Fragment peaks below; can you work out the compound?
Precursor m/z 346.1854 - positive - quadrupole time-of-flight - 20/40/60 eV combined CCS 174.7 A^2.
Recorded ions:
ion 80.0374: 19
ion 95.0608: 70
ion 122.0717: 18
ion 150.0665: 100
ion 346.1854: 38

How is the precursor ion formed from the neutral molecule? [M+H]+. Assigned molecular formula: C15H22F3N5O. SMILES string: FC(F)(F)CN1CCN(C(=O)c2cnc(N(C)C)cn2)CC(C)C1.
